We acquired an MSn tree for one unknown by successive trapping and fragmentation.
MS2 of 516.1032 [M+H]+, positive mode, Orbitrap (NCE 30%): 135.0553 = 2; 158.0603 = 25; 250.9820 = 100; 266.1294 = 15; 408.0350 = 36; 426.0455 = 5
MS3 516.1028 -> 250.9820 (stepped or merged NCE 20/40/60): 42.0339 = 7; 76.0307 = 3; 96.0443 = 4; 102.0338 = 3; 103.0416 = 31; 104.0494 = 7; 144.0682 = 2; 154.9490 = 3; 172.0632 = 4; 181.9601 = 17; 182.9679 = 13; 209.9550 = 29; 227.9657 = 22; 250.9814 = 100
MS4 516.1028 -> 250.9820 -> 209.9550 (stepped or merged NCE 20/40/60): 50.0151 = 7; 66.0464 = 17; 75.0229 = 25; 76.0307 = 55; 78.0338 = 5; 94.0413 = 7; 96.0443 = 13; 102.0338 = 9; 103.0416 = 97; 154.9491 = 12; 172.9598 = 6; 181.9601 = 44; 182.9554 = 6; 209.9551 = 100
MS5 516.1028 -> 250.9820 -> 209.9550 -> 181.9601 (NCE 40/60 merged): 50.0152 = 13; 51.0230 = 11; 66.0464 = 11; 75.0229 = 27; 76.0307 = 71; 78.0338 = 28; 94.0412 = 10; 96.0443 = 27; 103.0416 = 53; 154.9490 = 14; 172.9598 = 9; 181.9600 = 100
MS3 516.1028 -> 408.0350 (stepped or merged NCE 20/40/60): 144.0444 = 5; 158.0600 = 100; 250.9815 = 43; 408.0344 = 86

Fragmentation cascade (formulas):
C26H23BrN5O2+ -(C16H15N3O)-> C10H8BrN2O+ -(C2H3N)-> C8H5BrNO+ -(CO)-> C7H5BrN+
C26H23BrN5O2+ -(C6H8N2)-> C20H15BrN3O2+
Formula	C26H22BrN5O2
Smiles	C#CCN(Cc1cc2c(=O)nc(C)[nH]c2cc1Br)c1ccc(C(=O)NCc2cccnc2)cc1
